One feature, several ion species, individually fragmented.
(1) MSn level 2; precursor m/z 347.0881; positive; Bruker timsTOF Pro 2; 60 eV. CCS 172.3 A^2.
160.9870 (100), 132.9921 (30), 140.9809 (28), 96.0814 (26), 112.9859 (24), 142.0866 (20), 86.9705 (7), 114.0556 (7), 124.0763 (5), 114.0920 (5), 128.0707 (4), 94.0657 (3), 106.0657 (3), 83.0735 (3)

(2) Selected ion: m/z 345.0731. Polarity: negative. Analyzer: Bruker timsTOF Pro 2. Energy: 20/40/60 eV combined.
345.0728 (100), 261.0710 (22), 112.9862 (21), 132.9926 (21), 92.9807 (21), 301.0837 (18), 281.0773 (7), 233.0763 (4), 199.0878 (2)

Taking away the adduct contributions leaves 346.0808 from 347.0881 as [M+H]+, 346.0804 from 345.0731 as [M-H]-.
- Based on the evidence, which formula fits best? C14H16F2N2O4S
- Assign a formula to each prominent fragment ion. from the [M+H]+ precursor, 142.0866 C7H12NO2+; 140.9809 C6H2FOS+; 114.0556 C5H8NO2+; 112.9859 C5H2FS+; 96.0814 C6H10N+
- Best-matching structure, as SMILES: O=C(O)CN1CCCCC(NC(=O)c2cscc2C(F)F)C1=O
